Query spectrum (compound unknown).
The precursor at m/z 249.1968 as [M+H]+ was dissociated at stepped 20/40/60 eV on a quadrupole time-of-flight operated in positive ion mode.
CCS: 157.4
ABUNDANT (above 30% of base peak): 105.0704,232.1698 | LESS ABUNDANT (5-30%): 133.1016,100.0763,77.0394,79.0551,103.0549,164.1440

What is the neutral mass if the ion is [M+H]+? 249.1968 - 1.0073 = 248.1895 Da.
The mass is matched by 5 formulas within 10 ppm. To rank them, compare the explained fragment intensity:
C15H24N2O +2.7 ppm, 100%
C8H21FN8 +8.9 ppm, 44%
C12H25FN2O2 -1.9 ppm, 38%
C13H29O2P -4.0 ppm, 0%
Top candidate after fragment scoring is C15H24N2O at +2.7 ppm with RDBE 5.
Going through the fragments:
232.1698 C15H22NO+, loss of ammonia (H3N)
133.1016 C10H13+, loss of C5H12N2O
105.0704 C8H9+, loss of C7H16N2O
103.0549 C8H7+, loss of C7H18N2O
100.0763 C5H10NO+, loss of C10H15N
79.0551 C6H7+, loss of C9H18N2O
77.0394 C6H5+, loss of C9H20N2O; phenyl
Our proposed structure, Cc1ccc(CC(C)N(C)C(=O)CCCN)cc1, matches the formula C15H24N2O.
